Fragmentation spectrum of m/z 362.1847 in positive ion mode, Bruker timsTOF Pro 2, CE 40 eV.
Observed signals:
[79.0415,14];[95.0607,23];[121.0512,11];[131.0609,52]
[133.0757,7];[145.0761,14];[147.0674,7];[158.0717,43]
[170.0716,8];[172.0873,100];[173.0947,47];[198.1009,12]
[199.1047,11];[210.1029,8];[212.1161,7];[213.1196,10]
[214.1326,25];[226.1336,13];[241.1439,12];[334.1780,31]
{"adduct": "[M+H]+", "formula": "C18H19N9", "smiles": "CC1(C)Cc2c(cnn2-c2ccncc2)CN(c2nccn3nnnc23)C1"}
